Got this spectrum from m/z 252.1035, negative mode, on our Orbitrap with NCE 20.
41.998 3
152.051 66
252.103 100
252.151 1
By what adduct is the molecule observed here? [M-H]-. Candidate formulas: C7H17FN5O2P (+1.5 ppm), C16H15NO2 (+2.0 ppm), C13H16FNO3 (-2.5 ppm), C8H19N3O4S (+4.5 ppm); 9 CHNOPSFCl formulas within 5 ppm. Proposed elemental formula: C13H16FNO3. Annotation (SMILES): Cc1cc(F)ccc1C(=O)NCC(C)(C)C(=O)O.
